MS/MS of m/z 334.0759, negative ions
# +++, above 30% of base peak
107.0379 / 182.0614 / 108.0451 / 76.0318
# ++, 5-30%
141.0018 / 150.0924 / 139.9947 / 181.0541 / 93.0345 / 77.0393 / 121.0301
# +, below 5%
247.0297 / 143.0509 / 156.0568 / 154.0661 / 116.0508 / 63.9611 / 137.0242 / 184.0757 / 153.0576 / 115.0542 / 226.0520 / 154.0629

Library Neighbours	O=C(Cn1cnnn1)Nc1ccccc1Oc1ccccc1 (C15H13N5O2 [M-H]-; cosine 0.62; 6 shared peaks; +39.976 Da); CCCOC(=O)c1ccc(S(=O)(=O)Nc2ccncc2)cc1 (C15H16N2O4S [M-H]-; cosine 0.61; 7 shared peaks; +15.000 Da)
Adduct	[M-H]-
Formula	C16H17NO5S
Fragments	150.0924 C9H12NO-, 141.0018 C6H5O2S-, 108.0451 C6H6NO-, 107.0379 C6H5NO-, 76.0318 C6H4-
Smiles	CCCOc1cccc(NS(=O)(=O)c2ccc(C(=O)O)cc2)c1
Instrument	Bruker timsTOF Pro 2
Collision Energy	60 eV
Ccs	179.3
